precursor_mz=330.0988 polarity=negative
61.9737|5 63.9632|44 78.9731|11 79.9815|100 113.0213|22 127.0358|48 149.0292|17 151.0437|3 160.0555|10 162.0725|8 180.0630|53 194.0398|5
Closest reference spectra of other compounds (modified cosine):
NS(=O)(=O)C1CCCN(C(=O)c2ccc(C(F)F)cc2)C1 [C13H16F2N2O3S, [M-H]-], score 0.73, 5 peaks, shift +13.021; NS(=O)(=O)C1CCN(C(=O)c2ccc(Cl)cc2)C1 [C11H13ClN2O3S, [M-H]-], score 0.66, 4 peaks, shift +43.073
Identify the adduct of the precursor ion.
[M-H]-
From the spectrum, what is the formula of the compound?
C15H19F2NO3S
Molecular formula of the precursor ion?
C15H18F2NO3S-
Interpreted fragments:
180.0630 C10H8F2N-, 127.0358 C7H5F2-, 113.0213 C6H3F2-, 79.9815 H2NO2S-, 63.9632 O2S-
Functional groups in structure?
sulfonamide, benzene ring, aryl fluoride
Write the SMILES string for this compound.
O=S(=O)(CC1CCCO1)NC1CCCc2c(F)cc(F)cc21
Identify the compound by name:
N-[(1R)-5,7-difluoro-1,2,3,4-tetrahydronaphthalen-1-yl]-1-(oxolan-2-yl)methanesulfonamide
MS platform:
Bruker timsTOF Pro 2
Which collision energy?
40 eV
Collision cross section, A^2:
173.7
